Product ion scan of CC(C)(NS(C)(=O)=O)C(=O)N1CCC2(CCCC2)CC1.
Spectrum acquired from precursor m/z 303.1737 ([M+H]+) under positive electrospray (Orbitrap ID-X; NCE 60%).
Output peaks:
mid-size peaks at m/z 168.1383 138.1276 136.0426 81.0697 56.0494.
big peaks at m/z 180.1747 140.1432 58.0650.
